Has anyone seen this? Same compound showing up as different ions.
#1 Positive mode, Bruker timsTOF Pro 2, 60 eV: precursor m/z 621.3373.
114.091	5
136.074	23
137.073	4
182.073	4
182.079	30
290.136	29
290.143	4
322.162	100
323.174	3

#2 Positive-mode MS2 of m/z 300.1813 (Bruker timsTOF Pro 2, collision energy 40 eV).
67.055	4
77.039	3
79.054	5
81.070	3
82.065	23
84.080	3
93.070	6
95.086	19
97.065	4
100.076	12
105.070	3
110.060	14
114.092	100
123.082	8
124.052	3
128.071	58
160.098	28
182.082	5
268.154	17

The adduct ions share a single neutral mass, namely 299.1740 from 621.3373 as [2M+Na]+, 299.1740 from 300.1813 as [M+H]+.
- Write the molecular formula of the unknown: C15H25NO5
- MS2 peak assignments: from the [M+H]+ precursor, 160.098 C7H14NO3+; 128.071 C6H10NO2+; 114.092 C6H12NO+; 95.086 C7H11+; 82.065 C5H8N+
- Putative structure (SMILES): COCC1(C(=O)O)CCCN1C(=O)CCC1CCOCC1
